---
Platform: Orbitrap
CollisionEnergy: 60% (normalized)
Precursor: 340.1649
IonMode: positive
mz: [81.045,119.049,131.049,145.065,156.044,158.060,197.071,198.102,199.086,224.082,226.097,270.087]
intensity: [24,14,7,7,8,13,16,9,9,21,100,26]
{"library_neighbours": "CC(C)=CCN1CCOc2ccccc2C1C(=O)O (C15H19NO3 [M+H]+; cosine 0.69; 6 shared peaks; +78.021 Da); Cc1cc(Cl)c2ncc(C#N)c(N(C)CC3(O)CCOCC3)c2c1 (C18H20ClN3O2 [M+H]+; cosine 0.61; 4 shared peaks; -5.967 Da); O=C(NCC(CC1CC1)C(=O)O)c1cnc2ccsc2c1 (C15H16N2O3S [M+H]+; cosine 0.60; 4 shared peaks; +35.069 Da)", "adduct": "[M+H]+", "neutral_mass": "339.1583", "formula": "C19H21N3O3", "smiles": "Cc1cc(-c2ccc(OCCC(C)C)cc2)nc2cc(C(=O)O)nn12"}
